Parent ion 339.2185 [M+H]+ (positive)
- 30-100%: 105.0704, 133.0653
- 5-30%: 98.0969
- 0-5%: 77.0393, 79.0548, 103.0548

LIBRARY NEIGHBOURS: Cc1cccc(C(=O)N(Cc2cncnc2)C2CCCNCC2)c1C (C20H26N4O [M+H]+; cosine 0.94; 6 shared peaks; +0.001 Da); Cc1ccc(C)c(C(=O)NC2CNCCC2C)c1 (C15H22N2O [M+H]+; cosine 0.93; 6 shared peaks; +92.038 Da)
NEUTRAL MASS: 338.2107
CANDIDATE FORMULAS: C12H28ClFN8 (+0.8 ppm), C20H26N4O (+1.7 ppm), C10H24F2N10O (+2.8 ppm), C13H23FN10 (+6.2 ppm); 25 CHNOPSFCl formulas within 10 ppm
FORMULA: C20H26N4O
PRECURSOR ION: C20H27N4O+
DIAGNOSTIC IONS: 77.0393 = phenyl
SMILES: Cc1ccc(C)c(C(=O)N(Cc2cncnc2)C2CCCNCC2)c1
INSTRUMENT: Bruker timsTOF Pro 2
COLLISION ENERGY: 40 eV
CCS: 185.7
